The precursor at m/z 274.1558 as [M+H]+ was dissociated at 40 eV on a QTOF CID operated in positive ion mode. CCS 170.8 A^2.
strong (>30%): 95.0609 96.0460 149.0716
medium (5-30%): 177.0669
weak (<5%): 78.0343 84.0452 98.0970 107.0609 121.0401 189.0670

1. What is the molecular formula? C15H19N3O2
2. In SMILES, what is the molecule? O=C(Nc1ccncc1)C1CC(=O)N(C2CCCC2)C1
